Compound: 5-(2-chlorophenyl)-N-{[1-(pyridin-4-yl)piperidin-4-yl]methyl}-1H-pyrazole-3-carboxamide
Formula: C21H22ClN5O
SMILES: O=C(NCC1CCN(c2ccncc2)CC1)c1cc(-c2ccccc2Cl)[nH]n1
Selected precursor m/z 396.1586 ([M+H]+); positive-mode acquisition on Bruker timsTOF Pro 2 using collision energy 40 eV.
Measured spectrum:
above 30% of base peak: 192.1506, 396.1586 [C21H23ClN5O+]
5-30%: 205.0172 [C10H6ClN2O+], 175.1241, 218.1295 [C12H16N3O+]
